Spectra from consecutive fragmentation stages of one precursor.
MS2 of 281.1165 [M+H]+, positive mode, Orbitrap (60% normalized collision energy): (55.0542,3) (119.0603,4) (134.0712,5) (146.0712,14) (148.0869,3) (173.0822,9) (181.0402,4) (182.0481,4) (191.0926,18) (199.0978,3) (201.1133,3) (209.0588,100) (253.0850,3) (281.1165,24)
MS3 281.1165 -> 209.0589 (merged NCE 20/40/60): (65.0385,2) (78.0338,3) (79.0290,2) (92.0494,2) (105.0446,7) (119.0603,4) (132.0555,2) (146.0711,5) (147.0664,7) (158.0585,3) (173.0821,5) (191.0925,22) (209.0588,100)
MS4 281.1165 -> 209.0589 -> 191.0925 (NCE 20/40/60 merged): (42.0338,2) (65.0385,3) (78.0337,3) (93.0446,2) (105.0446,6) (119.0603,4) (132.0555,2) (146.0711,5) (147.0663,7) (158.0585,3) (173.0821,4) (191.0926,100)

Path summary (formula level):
C13H18ClN4O+ -(C4H8O)-> C9H10ClN4+
Formula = C13H17ClN4O
Smiles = Cc1nn(C)c2nc(N3CCC(O)CC3)cc(Cl)c12
